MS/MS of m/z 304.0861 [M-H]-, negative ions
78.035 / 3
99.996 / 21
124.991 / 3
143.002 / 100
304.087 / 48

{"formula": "C15H16ClN3O2", "fragments": "143.002 C5H4ClN2O-; 124.991 C5H2ClN2-; 99.996 C4H3ClN-", "smiles": "O=C(NC1CCCOC1c1ccncc1)c1cc(Cl)c[nH]1", "instrument": "Bruker timsTOF Pro 2", "collision_energy": "stepped 20/40/60 eV", "ccs": "172.4"}
